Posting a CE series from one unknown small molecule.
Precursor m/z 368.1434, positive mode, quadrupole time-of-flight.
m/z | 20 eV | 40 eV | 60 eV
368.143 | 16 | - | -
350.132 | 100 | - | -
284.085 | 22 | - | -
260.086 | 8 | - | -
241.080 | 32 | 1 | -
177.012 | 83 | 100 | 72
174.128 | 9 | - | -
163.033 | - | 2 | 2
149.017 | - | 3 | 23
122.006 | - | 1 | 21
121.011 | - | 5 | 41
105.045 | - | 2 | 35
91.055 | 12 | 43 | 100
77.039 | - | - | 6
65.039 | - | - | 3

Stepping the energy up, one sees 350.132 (C20H20N3OS+) lose its lead to 91.055 (C7H7+).
1. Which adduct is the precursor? [M+H]+
2. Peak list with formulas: 350.132 C20H20N3OS+; 284.085 C15H14N3OS+; 177.012 C8H5N2OS+; 149.017 C7H5N2S+; 91.055 C7H7+
3. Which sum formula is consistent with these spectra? C20H21N3O2S
4. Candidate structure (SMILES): c1cccc(CN(CC2(CO)CC2)C(=O)c2ccc(-c3cc[nH]n3)s2)c1
5. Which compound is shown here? N-benzyl-N-{[1-(hydroxymethyl)cyclopropyl]methyl}-5-(1H-pyrazol-3-yl)thiophene-2-carboxamide
